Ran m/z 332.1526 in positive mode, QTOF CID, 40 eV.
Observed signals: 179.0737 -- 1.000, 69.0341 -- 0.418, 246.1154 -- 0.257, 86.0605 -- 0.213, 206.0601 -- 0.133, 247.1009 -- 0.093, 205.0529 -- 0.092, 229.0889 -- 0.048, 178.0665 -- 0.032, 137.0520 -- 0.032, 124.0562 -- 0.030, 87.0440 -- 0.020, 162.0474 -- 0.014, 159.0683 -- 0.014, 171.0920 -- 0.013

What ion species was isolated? [M+H]+. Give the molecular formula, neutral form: C16H18FN5O2. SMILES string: O=C(CCCNC(=O)C1CC1)Nc1nc(-c2ccccc2F)n[nH]1.
